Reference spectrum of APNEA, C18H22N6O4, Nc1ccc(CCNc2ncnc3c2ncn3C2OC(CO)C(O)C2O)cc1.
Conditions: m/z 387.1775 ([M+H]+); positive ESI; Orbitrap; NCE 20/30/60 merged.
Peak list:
- 103.0539 | 3
- 120.0805 | 100
- 136.0615 | 6
- 255.1353 | 66
- 387.1778 | 7
